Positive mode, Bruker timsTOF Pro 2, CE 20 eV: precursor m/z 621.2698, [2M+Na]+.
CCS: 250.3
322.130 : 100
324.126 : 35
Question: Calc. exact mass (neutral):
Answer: 299.1401
Question: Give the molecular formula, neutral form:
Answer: C14H22ClN3O2
